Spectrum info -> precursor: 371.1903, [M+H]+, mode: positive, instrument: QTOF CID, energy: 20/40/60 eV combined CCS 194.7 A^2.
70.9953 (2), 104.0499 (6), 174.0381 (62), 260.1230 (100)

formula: C20H26N4OS
fragments: 260.1230 C14H18N3S+, 174.0381 C10H8NS+
smiles: O=C(NC1CCCC1)N1CCN(Cc2csc(-c3ccccc3)n2)CC1
name: N-cyclopentyl-4-[(2-phenyl-1,3-thiazol-4-yl)methyl]piperazine-1-carboxamide
